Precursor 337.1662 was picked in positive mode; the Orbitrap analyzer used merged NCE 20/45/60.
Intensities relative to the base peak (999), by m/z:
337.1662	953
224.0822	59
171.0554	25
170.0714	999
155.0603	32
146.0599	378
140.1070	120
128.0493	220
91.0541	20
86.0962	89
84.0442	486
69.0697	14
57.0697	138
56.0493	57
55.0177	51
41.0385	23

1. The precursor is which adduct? [M+H]+
2. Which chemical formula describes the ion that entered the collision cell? C19H21N4O2+
3. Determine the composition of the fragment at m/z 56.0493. C3H6N+
4. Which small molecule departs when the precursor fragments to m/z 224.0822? C6H11NO
5. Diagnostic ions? 57.0697 = butyl cation
6. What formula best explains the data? C19H20N4O2
7. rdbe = 12
8. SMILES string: CC(C)CN1CC(c2nc(-c3nccc4ccccc34)no2)CC1=O
